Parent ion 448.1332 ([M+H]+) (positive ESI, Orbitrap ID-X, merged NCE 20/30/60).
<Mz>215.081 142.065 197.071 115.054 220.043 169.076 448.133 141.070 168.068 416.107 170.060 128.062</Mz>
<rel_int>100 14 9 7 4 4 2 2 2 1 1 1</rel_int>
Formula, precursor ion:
C24H22N3O4S+
Deduce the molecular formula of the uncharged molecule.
C24H21N3O4S
Proposed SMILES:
CCOc1c(C(=O)OC)sc2ccc(NC(=O)c3[nH]nc4c3CCc3ccccc3-4)cc12
Identified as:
METHYL 5-{1H,4H,5H-BENZO[G]INDAZOLE-3-AMIDO}-3-ETHOXY-1-BENZOTHIOPHENE-2-CARBOXYLATE
